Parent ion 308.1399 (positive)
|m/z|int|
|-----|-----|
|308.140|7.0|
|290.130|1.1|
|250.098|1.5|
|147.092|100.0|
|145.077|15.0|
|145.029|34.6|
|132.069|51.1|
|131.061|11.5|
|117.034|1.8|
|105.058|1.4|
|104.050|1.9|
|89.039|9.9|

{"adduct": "[M+H]+", "candidate_formulas": "C10H19ClFN7O (+0.8 ppm), C18H17N3O2 (+1.8 ppm), C10H21F4N3OS (-5.0 ppm), C11H22FN5S2 (+8.3 ppm); 31 CHNOPSFCl formulas within 10 ppm", "formula": "C18H17N3O2", "fragments": "147.092 C9H11N2+, 145.029 C9H5O2+, 132.069 C8H8N2+", "rdbe": "12", "smiles": "o1cc(C(=O)NC(c2nccc(C)n2)C2CC2)c2ccccc12", "instrument": "Bruker timsTOF Pro 2", "collision_energy": "stepped 20/40/60 eV", "ccs": "173.6"}
